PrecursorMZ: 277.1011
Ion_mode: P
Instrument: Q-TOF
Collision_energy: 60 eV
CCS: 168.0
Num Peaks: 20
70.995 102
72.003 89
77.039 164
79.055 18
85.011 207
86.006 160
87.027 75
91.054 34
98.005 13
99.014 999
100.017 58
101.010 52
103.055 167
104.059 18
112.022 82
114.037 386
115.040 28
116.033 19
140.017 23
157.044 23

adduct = [M+H]+
neutral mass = 276.0932
formula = C14H16N2O2S
precursor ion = C14H17N2O2S+
fragments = 114.037 C5H8NS+, 103.055 C8H7+, 99.014 C4H5NS+, 86.006 C3H4NS+, 77.039 C6H5+
smiles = CCc1ncsc1C(=O)NC(CO)c1ccccc1
name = 4-ethyl-N-(2-hydroxy-1-phenylethyl)-1,3-thiazole-5-carboxamide
